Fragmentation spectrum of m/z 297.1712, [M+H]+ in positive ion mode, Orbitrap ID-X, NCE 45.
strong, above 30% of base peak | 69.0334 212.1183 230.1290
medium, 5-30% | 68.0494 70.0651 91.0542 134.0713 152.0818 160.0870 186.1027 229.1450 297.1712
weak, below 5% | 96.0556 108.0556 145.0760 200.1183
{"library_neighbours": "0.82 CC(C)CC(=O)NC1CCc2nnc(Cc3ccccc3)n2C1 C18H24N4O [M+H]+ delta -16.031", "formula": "C17H20N4O", "fragments": "229.1450 C13H17N4+, 212.1183 C13H14N3+, 186.1027 C11H12N3+, 134.0713 C7H8N3+, 91.0542 C7H7+, 70.0651 C4H8N+, 69.0334 C4H5O+, 68.0494 C4H6N+", "diagnostic_ions": "91.0542 = benzyl/tropylium", "smiles": "c1ccccc1Cc1nnc2n1CC(NC(=O)C1CC1)CC2"}
